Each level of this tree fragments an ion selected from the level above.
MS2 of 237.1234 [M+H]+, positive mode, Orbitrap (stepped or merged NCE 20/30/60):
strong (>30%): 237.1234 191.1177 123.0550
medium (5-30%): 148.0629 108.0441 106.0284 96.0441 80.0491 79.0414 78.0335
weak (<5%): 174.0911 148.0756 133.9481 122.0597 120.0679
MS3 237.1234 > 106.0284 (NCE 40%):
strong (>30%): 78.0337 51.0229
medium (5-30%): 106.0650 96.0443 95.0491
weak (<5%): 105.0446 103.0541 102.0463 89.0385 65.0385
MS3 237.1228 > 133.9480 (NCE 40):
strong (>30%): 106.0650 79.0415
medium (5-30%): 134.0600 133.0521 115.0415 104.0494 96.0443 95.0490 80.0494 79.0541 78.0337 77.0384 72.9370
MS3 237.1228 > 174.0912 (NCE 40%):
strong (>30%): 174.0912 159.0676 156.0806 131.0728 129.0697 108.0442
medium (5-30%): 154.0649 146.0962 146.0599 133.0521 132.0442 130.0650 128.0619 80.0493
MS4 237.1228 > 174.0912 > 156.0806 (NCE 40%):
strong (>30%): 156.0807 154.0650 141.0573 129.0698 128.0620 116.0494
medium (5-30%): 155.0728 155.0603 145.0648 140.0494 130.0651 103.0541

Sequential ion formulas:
C12H17N2O3+ -(C6H13NO2)-> C6H4NO+
C12H17N2O3+ -(CH5NO2)-> C11H12NO+ -(H2O)-> C11H10N+
Which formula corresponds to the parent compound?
C12H16N2O3
Which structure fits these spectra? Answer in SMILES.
CC(NC(=O)c1cccnc1)(C(=O)O)C(C)C
